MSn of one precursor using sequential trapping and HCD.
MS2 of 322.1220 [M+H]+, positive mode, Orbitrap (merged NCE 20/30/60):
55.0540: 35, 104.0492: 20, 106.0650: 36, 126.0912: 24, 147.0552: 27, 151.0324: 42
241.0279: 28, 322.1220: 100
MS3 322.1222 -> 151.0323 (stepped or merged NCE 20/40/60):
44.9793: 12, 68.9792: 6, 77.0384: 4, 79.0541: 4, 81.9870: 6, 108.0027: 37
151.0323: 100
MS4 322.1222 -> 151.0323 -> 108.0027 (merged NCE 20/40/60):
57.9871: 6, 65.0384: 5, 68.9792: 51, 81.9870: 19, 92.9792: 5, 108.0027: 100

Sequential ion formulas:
C15H20N3O3S+ -(C8H13NO3)-> C7H7N2S+ -(CH3N2)-> C6H4S+
Formula: C15H19N3O3S
Smiles: CC1CCN(C(=O)C2=NN(C)c3ccccc3S2(=O)=O)CC1
